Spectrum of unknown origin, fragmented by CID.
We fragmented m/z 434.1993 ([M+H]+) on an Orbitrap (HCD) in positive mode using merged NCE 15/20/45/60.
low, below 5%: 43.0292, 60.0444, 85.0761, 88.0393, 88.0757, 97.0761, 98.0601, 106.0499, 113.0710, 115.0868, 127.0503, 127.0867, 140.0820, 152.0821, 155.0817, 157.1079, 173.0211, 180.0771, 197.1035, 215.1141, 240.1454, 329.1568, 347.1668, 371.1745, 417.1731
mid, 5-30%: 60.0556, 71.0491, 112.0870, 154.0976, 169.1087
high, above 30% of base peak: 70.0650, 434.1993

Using [M+H]+, the arithmetic 434.1993 - 1.0073 gives 433.1920 Da for M.
How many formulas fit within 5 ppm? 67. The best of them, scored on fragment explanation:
C15H27N7O8 -0.2 ppm, 98%
C21H25F2N5O3 -1.2 ppm, 99%
C24H24FN5O2 +1.4 ppm, 98%
C17H32N5O4PS +1.8 ppm, 100%
Result: C15H27N7O8 (-0.2 ppm, RDBE 6). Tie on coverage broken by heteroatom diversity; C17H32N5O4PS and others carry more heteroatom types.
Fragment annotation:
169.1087 C7H13N4O+, loss of C8H15N3O7
154.0976 C7H12N3O+, loss of C8H16N4O7
152.0821 C7H10N3O+, loss of C8H18N4O7
127.0867 C6H11N2O+, loss of C9H17N5O7
127.0503 C5H7N2O2+, loss of C10H21N5O6
112.0870 C5H10N3+, loss of C10H18N4O8
71.0491 C4H7O+, loss of C11H21N7O7
70.0650 C4H8N+, loss of C11H20N6O8
60.0556 CH6N3+, loss of C14H22N4O8
Here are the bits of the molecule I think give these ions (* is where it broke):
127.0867 *CCCC(N)C(=O)NC*
127.0503 *CC(N)C(=O)NCC(*)=O
70.0650 *CCCC(*)N
60.0556 *N=C(N)N
The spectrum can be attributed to Arg-gly-asp-ser, C15H27N7O8, C(N)(N)=NCCCC(N)C(=O)NCC(=O)NC(CC(=O)O)C(=O)NC(CO)C(=O)O.
Stereoisomers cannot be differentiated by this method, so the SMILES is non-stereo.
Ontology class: Amino acids, peptides, and analogues
